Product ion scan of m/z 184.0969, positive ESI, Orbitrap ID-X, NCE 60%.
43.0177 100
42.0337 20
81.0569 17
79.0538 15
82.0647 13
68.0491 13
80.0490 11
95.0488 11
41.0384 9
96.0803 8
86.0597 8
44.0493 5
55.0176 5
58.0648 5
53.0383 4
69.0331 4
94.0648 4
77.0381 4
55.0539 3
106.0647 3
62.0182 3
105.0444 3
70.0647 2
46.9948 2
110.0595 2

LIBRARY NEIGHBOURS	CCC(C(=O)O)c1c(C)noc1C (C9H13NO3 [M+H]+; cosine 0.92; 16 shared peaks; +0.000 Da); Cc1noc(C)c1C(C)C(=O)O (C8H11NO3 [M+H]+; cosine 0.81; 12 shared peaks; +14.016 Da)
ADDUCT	[M+H]+
FORMULA	C9H13NO3
SMILES	Cc1onc(C)c1CC(C)C(=O)O
NAME	3-(dimethyl-1,2-oxazol-4-yl)-2-methylpropanoic acid
